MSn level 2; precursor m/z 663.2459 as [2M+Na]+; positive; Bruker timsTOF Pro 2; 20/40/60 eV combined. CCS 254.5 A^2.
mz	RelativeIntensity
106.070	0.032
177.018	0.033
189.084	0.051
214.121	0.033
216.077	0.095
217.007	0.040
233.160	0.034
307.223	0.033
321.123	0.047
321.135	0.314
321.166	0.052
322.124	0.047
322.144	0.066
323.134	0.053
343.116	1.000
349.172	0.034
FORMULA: C18H16N4O2
RDBE: 13
SMILES: O=C(Nc1ccc2c[nH]nc2c1)C1CC(=O)N(c2ccccc2)C1
